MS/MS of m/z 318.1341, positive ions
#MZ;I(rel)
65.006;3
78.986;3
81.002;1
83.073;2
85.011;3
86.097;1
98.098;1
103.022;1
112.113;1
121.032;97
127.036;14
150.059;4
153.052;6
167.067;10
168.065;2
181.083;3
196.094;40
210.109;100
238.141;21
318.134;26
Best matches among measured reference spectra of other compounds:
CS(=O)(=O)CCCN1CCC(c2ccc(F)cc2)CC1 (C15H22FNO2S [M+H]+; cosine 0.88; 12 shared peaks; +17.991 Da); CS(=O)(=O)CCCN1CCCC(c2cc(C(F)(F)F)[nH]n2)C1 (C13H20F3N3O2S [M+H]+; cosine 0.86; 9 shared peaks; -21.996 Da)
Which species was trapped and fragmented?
[M+H]+
neutral_monoisotopic_mass:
317.1261
Neutral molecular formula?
C15H21F2NO2S
Fragment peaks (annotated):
238.141 C14H18F2N+, 210.109 C12H14F2N+, 196.094 C11H12F2N+, 127.036 C7H5F2+, 121.032 C4H9O2S+
Name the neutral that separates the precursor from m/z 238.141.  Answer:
CH4O2S
Deduced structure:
CS(=O)(=O)CCCN1CCCC(c2cc(F)ccc2F)C1
MS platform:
Bruker timsTOF Pro 2
Collision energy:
40 eV
CCS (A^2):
170.1
